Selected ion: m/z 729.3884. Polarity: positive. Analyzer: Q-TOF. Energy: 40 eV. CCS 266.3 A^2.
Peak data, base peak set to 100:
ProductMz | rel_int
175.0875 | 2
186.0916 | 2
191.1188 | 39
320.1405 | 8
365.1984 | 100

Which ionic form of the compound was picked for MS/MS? [2M+H]+. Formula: C21H24N4O2. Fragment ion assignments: 365.1984 C21H25N4O2+; 320.1405 C19H18N3O2+; 191.1188 C11H15N2O+. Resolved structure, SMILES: CCNC(=O)c1ccc(NCc2nc(-c3ccc(CC)cc3)no2)c(C)c1. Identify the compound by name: N-ethyl-4-({[3-(4-ethylphenyl)-1,2,4-oxadiazol-5-yl]methyl}amino)-3-methylbenzamide.
